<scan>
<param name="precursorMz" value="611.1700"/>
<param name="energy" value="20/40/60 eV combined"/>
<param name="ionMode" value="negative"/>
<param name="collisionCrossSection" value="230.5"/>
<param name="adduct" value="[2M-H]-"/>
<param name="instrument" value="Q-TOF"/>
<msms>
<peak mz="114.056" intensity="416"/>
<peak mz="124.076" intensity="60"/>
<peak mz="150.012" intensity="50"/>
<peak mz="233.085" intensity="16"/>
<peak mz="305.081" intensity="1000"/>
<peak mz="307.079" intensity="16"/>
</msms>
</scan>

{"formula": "C14H15ClN4O2", "precursor_ion": "C28H29Cl2N8O4-", "fragments": "305.081 C14H14ClN4O2-; 114.056 C5H8NO2-", "groups": "carboxylic acid, tertiary amine, benzene ring, pyrrolidine, aryl chloride", "smiles": "O=C(O)C1CCCN1Cc1cn(-c2ccc(Cl)cc2)nn1", "name": "1-{[1-(4-chlorophenyl)-1H-1,2,3-triazol-4-yl]methyl}pyrrolidine-2-carboxylic acid"}
